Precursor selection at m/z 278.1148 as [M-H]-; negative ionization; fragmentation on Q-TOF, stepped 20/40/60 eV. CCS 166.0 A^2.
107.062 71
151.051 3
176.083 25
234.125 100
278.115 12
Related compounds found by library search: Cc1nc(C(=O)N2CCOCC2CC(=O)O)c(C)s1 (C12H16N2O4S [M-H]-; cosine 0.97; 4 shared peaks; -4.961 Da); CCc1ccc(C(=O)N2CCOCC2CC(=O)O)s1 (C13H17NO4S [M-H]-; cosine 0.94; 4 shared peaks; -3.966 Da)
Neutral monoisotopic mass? 279.1219
Which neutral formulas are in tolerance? C13H17N3O4 (+0.6 ppm), C11H19F2N3OS (+1.4 ppm), C11H22NO5P (-5.3 ppm), C12H22ClNO4 (-5.9 ppm), C11H22FN3S2 (-6.6 ppm); 17 CHNOPSFCl formulas within 10 ppm
Suggest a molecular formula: C13H17N3O4
Interpreted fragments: 234.125 C12H16N3O2-, 176.083 C9H10N3O-, 107.062 C6H7N2-
Structure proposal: Cc1ncc(C(=O)N2CCOCC2CC(=O)O)c(C)n1
What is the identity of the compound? 2-[4-(2,4-dimethylpyrimidine-5-carbonyl)morpholin-3-yl]acetic acid
